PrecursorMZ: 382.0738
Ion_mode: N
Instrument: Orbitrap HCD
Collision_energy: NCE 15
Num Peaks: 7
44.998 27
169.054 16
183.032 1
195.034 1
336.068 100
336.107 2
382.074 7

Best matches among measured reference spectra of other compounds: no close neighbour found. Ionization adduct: [M+HCOO]-. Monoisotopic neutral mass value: 337.0764. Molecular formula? C14H16ClN5OS. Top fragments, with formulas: 336.068 C14H15ClN5OS-; 169.054 C8H10ClN2-. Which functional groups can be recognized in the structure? urea; benzene ring; aryl chloride. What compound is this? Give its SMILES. Cc1nnc(N2CC(NC(=O)NCc3ccc(Cl)cc3)C2)s1.
